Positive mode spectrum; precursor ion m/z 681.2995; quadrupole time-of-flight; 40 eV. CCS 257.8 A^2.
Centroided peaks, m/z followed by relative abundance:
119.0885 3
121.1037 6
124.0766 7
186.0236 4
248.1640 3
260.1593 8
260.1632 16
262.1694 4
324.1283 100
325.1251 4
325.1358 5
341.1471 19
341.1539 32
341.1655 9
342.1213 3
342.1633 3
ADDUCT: [2M+H]+
FORMULA: C16H24N2O4S
SMILES: COc1ccc(S(N)(=O)=O)cc1NC(=O)CCC1CCCCC1
